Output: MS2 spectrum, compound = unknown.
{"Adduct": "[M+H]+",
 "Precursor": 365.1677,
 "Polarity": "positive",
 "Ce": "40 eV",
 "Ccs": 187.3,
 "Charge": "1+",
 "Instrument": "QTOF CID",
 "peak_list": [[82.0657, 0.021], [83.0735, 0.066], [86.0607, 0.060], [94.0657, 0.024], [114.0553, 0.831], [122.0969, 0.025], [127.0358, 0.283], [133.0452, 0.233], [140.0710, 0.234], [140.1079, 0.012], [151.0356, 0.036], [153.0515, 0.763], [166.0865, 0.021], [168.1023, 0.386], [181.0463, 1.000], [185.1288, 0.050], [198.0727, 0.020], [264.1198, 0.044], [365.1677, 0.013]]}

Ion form [M+H]+; neutral M computed as 365.1677 - 1.0073 = 364.1604.
Got 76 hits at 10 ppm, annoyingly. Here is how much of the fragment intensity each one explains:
C16H23F3N2O4 -1.6 ppm, 68%
C19H22F2N2O3 +1.6 ppm, 100%
C13H24N4O8 +2.8 ppm, 87%
C13H23F2N6O2P +4.4 ppm, 100%
Tied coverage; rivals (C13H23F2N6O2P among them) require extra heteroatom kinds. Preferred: C19H22F2N2O3, +1.6 ppm, RDBE 9.
Which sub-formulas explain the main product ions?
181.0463 C10H7F2O+, loss of C9H16N2O2
168.1023 C9H14NO2+, loss of C10H9F2NO
153.0515 C9H7F2+, loss of C10H16N2O3
140.0710 C7H10NO2+, loss of C12H13F2NO
133.0452 C9H6F+, loss of C10H17FN2O3
127.0358 C7H5F2+, loss of C12H18N2O3
114.0553 C5H8NO2+, loss of C14H15F2NO
86.0607 C4H8NO+, loss of C15H15F2NO2
83.0735 C5H9N+, loss of C14H14F2NO3
Here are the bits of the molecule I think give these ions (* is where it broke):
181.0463 *C(=O)C1CC1c1c(F)cccc1F
168.1023 *C1CCN(C2CCOC2=O)CC1
153.0515 *C1CC1c1c(F)cccc1F
127.0358 *C(*)c1c(F)cccc1F
Conclusion: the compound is O=C(NC1CCN(C2CCOC2=O)CC1)C1CC1c1c(F)cccc1F, formula C19H22F2N2O3.
